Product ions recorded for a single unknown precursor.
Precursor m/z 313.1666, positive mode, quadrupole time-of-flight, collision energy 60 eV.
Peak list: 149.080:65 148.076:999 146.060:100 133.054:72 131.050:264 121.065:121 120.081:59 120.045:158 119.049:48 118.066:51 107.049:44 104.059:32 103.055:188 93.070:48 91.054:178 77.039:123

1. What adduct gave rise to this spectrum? [M+H]+
2. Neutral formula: C17H20N4O2
3. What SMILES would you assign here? O=C(Nc1cnn(C2CCC2)c1)C1NCCOc2ccccc21
